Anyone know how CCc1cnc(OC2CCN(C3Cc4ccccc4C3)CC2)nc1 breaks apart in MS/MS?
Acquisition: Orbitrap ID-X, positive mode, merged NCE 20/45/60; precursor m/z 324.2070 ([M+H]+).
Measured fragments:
[117.069 [100] <C9H9+> | 324.207 [67] <C20H26N3O+> | 200.143 [42] <C14H18N+> | 125.071 [32] <C6H9N2O+> | 84.080 [22] <C5H10N+> | 146.096 [18] <C10H12N+> | 115.054 [12] <C9H7+> | 56.049 [6] <C3H6N+> | 55.054 [4] <C4H7+> | 91.054 [3] <C7H7+> | 198.128 [2] <C14H16N+> | 112.112 [2] <C7H14N+>]
